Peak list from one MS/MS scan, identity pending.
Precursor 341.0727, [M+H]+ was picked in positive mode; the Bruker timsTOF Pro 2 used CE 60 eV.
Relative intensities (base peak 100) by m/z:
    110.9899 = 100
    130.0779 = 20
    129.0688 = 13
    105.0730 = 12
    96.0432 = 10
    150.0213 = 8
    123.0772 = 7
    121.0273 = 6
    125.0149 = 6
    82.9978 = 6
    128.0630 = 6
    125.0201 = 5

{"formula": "C15H17ClN2O3S", "smiles": "Cc1conc1CS(=O)(=O)N1CCCC1c1ccc(Cl)cc1"}
